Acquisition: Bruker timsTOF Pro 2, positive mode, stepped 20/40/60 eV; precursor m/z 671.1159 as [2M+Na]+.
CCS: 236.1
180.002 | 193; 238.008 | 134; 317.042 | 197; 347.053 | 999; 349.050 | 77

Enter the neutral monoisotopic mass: 324.0632. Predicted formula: C16H14F2O3S. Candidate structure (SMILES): O=S(Cc1ccccc1F)Cc1cc(F)cc2c1OCOC2.
